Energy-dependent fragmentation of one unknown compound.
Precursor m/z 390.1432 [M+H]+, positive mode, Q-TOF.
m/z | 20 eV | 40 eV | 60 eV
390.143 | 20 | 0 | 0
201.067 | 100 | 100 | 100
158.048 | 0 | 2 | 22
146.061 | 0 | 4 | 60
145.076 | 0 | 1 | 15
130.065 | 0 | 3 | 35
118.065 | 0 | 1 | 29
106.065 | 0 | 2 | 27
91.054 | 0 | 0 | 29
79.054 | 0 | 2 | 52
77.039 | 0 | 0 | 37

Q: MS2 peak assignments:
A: 201.067 C11H9N2O2+; 146.061 C9H8NO+; 145.076 C9H9N2+; 130.065 C9H8N+; 118.065 C8H8N+; 91.054 C7H7+; 79.054 C6H7+; 77.039 C6H5+
Q: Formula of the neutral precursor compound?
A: C20H18F3N3O2
Q: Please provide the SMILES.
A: Cc1ccc(-n2[nH]c(C(=O)NC(Cc3ccccc3)C(F)(F)F)cc2=O)cc1
